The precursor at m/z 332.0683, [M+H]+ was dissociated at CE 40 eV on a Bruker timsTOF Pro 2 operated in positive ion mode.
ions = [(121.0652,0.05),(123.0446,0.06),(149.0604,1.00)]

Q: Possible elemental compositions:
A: C13H12F3N3O2S (+2.4 ppm), C23H9NO2 (-7.0 ppm), C13H18ClN3OS2 (+9.2 ppm); 86 CHNOPSFCl formulas within 10 ppm
Q: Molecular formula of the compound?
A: C13H12F3N3O2S
Q: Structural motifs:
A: benzene ring, trifluoromethyl
Q: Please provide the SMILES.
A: FC(F)(F)Cc1nnc(NCc2ccc3c(c2)OCCO3)s1
